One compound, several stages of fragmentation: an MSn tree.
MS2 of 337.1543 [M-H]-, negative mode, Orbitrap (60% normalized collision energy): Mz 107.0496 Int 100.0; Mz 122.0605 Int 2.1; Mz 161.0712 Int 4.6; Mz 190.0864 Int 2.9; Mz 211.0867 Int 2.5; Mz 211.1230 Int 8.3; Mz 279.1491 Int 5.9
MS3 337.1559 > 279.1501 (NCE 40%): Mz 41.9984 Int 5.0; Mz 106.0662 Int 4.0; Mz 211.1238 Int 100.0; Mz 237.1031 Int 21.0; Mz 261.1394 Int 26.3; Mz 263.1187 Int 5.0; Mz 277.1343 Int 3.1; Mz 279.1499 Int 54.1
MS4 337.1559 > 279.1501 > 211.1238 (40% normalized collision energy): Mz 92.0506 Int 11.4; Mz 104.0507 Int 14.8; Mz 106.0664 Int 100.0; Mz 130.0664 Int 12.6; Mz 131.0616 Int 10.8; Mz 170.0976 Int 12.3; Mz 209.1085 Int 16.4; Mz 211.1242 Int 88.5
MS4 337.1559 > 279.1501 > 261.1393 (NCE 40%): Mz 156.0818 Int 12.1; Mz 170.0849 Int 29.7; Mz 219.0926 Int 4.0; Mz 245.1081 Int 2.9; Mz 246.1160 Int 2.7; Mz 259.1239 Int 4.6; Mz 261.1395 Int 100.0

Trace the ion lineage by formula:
C20H21N2O3- -(C2H2O2)-> C18H19N2O- -(C4H4O)-> C14H15N2-
C20H21N2O3- -(C2H2O2)-> C18H19N2O- -(H2O)-> C18H17N2-
Formula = C20H22N2O3
Name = N-(2-methyl-5-{[(2-methylphenoxy)acetyl]amino}phenyl)cyclopropanecarboxamide
Smiles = N(C(=O)C1CC1)c1cc(NC(=O)COc2ccccc2C)ccc1C
